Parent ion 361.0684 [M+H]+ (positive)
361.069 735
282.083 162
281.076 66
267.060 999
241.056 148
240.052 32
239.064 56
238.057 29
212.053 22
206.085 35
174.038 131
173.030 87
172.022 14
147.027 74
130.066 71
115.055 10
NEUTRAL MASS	360.0602
CANDIDATE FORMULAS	C14H17O9P (+0.3 ppm), C17H16N2O3S2 (+2.5 ppm), C12H17ClN6OS2 (+4.8 ppm), C18H9FN6S (+4.9 ppm), C11H21ClN2O5S2 (+8.6 ppm); 150 CHNOPSFCl formulas within 10 ppm
FORMULA	C17H16N2O3S2
FRAGMENTS	282.083 C16H14N2OS+, 281.076 C16H13N2OS+, 267.060 C15H11N2OS+, 241.056 C14H11NOS+, 239.064 C14H11N2S+, 174.038 C10H8NS+, 130.066 C9H8N+
SMILES	CC1Cc2cc(-c3csc(-c4ccoc4)n3)ccc2N1S(C)(=O)=O
INSTRUMENT	Bruker timsTOF Pro 2
COLLISION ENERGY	stepped 20/40/60 eV
CCS	187.2
